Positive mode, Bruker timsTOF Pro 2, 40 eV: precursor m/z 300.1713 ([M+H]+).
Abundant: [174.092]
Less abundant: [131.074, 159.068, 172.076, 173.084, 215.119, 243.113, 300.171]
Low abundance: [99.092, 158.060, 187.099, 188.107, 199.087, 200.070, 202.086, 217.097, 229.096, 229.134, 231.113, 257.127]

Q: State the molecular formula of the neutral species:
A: C17H21N3O2
Q: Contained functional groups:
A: amide, methoxy, secondary amine, benzene ring, pyridine, piperazine
Q: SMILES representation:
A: COc1ccc2nc(C)cc(C(=O)N3CCNCC3C)c2c1
